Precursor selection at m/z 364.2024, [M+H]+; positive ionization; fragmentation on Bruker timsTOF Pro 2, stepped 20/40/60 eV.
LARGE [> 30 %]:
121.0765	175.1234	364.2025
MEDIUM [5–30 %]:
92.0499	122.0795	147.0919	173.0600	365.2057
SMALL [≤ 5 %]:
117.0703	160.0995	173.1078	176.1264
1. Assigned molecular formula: C22H25N3O2
2. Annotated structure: O=C(NC1CCN(c2ccc(C)cn2)CC1)c1cc2cc(C)c(C)cc2o1
